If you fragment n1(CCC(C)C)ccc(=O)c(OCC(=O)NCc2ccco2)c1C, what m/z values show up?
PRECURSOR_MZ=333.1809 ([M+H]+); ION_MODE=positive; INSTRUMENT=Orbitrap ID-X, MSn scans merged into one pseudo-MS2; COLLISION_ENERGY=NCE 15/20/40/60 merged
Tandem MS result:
dominant [above 30% of base peak]: [138.0548 [C7H8NO2+]	236.1282 [C13H18NO3+]]
intermediate [5-30%]: [43.0543 [C3H7+]	53.0386 [C4H5+]	208.1333 [C12H18NO2+]	333.1810 [C18H25N2O4+]]
minor [below 5%]: [41.0386 [C3H5+]	67.0178 [C4H3O+]	71.0854 [C5H11+]	80.0494 [C5H6N+]	108.0443 [C6H6NO+]	166.0499 [C8H8NO3+]]
